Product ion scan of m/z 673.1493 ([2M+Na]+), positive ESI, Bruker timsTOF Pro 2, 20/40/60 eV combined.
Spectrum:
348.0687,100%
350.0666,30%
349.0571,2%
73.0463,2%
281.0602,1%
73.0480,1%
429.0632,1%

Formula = C15H14ClF2N3O
Fragments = 348.0687 C15H14ClF2N3NaO+
Groups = amide, benzene ring, piperidine, pyrazole, aryl fluoride, aryl chloride
Smiles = O=C(c1cc(F)c(F)cc1Cl)N1CCCC(c2ccn[nH]2)C1
